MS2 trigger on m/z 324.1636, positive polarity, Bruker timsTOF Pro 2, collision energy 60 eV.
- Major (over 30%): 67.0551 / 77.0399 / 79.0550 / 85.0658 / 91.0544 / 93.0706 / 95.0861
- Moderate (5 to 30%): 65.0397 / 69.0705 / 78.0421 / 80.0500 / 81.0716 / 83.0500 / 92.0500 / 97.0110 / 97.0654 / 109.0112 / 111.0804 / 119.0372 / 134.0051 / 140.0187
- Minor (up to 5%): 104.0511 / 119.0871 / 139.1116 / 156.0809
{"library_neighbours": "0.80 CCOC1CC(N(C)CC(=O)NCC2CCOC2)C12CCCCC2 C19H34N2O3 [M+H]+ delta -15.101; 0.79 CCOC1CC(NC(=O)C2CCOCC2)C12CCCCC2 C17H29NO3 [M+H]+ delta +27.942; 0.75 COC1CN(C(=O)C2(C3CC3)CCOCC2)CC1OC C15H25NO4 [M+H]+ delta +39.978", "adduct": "[M+H]+", "formula": "C17H25NO3S", "groups": "sulfone; aniline nitrogen; benzene ring", "smiles": "CCS(=O)(=O)c1ccccc1NC(C1CC1)C1CCCCO1"}
